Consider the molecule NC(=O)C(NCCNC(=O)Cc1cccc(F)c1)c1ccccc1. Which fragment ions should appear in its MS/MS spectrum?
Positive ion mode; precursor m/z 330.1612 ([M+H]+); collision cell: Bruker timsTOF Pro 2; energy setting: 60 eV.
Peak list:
79.0543 8
83.0292 5
106.0656 13
109.0453 100
180.0823 7
Collision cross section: 179.6
